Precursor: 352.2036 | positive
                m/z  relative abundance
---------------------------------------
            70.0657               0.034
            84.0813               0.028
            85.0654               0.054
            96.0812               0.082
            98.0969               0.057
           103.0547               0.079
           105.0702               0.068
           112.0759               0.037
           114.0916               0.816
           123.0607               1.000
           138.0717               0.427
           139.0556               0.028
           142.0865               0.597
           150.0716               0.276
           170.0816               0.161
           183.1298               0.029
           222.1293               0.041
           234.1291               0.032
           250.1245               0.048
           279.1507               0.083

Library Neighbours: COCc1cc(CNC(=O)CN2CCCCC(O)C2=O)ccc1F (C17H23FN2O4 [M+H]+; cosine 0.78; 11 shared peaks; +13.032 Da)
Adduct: [M+H]+
Formula: C18H26FN3O3
Smiles: CN(C)Cc1cc(CNC(=O)CN2CCCCC(O)C2=O)ccc1F
Instrument: Bruker timsTOF Pro 2
Collision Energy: 40 eV
Ccs: 174.6
